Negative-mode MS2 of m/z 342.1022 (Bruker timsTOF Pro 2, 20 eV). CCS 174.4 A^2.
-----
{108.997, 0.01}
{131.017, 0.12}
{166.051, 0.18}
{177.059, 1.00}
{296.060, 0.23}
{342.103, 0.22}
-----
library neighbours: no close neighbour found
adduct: [M-H]-
neutral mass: 343.1090
formula: C15H21NO6S
groups: ester, phenol, methoxy, aniline nitrogen, sulfonamide, benzene ring
smiles: CCOC(CS(=O)(=O)Nc1c(O)cccc1C(=O)OC)C1CC1
